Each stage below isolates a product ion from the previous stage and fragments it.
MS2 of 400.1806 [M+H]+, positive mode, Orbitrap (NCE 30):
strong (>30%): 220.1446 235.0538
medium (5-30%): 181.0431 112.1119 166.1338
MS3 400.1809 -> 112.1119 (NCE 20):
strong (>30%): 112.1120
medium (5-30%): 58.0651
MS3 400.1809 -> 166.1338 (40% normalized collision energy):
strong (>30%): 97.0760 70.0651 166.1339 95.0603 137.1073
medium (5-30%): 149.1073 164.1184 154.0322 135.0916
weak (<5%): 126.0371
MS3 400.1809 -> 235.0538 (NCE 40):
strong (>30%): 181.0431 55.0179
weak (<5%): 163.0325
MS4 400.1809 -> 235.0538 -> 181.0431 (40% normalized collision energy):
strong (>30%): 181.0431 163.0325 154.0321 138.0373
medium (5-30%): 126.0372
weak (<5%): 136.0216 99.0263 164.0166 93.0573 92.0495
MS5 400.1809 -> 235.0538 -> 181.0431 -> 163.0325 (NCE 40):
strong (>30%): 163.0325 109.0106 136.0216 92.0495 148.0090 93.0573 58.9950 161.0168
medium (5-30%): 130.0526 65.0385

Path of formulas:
C20H26N5O2S+ -(C13H12N4O2S)-> C7H14N+
C20H26N5O2S+ -(C11H10N2O2S)-> C9H16N3+
C20H26N5O2S+ -(C9H15N3)-> C11H11N2O2S+ -(C3H2O)-> C8H9N2OS+ -(H2O)-> C8H7N2S+
{"formula": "C20H25N5O2S", "smiles": "C1CCC(c2cc(C)[nH]n2)CN1C(=O)CCn1cnc2sc(C)c(C)c2c1=O", "name": "5,6-dimethyl-3-{3-[3-(3-methyl-1H-pyrazol-5-yl)piperidin-1-yl]-3-oxopropyl}-3H,4H-thieno[2,3-d]pyrimidin-4-one"}
